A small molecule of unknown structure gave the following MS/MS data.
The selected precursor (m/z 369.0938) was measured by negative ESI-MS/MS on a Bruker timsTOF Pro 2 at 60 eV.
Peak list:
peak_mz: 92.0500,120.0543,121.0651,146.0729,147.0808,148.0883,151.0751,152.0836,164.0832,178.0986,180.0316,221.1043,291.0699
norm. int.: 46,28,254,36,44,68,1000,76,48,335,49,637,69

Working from [M-H]-: M = 369.0938 + 1.0073 = 370.1011 Da.
For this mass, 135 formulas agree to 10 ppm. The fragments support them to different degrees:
C13H20F2N2O6S +0.2 ppm, 100%
C15H18N2O9 -0.4 ppm, 100%
C16H17ClF2N4O2 +0.7 ppm, 99%
C14H13F3N6O3 +2.6 ppm, 100%
C16H22N2O4S2 -2.8 ppm, 100%
Both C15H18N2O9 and C16H17ClF2N4O2 rationalize the MS/MS pattern to the same extent, and the correct formula is C16H17ClF2N4O2 (+0.7 ppm, RDBE 9).
Peak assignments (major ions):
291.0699 C13H9F2N4O2-, loss of C3H7Cl
221.1043 C10H13N4O2-, loss of C6H3ClF2
178.0986 C9H12N3O-, loss of C7H4ClF2NO
164.0832 C8H10N3O-, loss of C8H6ClF2NO
148.0883 C8H10N3-, loss of C8H6ClF2NO2
146.0729 C8H8N3-, loss of C8H8ClF2NO2
92.0500 C6H6N-, loss of C10H10ClF2N3O2
Substructure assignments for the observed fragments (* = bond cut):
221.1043 *C(=O)N1CCCCC1c1nc(COC)n[nH]1
178.0986 *CCCCC(*)c1nc(COC)n[nH]1
164.0832 *CCCC(*)c1nc(COC)n[nH]1
Compound: COCc1n[nH]c(C2CCCCN2C(=O)c2cc(F)c(F)cc2Cl)n1; Formula: C16H17ClF2N4O2
